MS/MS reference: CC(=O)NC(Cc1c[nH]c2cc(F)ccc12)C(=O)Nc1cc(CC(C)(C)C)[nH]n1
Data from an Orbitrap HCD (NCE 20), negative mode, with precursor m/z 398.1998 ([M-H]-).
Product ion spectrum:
strong (>30%): 398.199 251.151
weak (<5%): 209.140 356.188
